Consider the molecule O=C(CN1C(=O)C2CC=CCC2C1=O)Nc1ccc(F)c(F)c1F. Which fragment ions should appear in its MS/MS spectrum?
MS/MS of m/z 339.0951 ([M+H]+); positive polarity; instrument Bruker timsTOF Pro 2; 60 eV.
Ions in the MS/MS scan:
x: [77.0387, 79.0543, 81.0704, 91.0543, 93.0700, 107.0498, 108.0808]
RelativeIntensity: [48, 100, 5, 12, 6, 7, 2]
annotation: ["C6H5+", "C6H7+", "C6H9+", "C7H7+", "C7H9+", null, "C7H10N+"]
Ion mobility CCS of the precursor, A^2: 173.8
